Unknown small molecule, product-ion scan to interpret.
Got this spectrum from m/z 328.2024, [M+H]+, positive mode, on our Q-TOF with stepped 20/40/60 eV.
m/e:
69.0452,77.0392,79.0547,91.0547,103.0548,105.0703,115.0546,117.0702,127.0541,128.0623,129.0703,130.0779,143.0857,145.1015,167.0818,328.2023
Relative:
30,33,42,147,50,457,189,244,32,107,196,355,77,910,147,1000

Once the [M+H]+ adduct is accounted for, M = 328.2024 - 1.0073 = 327.1951 Da.
Even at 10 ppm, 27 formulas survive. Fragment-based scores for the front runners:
C19H25N3O2 +1.4 ppm, 98%
C17H24F3N3 +8.8 ppm, 94%
C14H23F2N7 -9.7 ppm, 94%
C17H24F3N3 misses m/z 167.0818; C19H25N3O2 gets it as C8H11N2O2+.
Preferred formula C19H25N3O2 -- +1.4 ppm, RDBE 9, strongest fragment support.
Going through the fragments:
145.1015 C11H13+, loss of C8H13N3O2
130.0779 C10H10+, loss of C9H16N3O2
129.0703 C10H9+, loss of C9H17N3O2
117.0702 C9H9+, loss of C10H17N3O2
105.0703 C8H9+, loss of C11H17N3O2
Fragment-to-structure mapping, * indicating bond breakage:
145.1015 *C1CC(c2ccccc2C)C1
130.0779 *c1ccccc1C1CC(*)C1
129.0703 *c1ccccc1C1CC(*)C1
105.0703 *C(*)c1ccccc1C
All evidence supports C19H25N3O2 with the connectivity Cc1noc(C2OCCC2CNC2CC(c3ccccc3C)C2)n1.
